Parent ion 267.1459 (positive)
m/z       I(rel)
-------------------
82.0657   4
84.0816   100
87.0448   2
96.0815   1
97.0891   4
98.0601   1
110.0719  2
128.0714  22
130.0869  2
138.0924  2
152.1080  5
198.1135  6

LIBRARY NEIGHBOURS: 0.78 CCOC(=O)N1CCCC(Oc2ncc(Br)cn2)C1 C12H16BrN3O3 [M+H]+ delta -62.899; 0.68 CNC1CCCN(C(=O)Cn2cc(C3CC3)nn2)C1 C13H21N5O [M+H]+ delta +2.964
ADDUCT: [M+H]+
FORMULA: C12H18N4O3
SMILES: O=C(O)C1CCCCN1C(=O)CCCn1cncn1
NAME: 1-[4-(1H-1,2,4-triazol-1-yl)butanoyl]piperidine-2-carboxylic acid
INSTRUMENT: Bruker timsTOF Pro 2
COLLISION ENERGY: 60 eV
CCS: 156.6
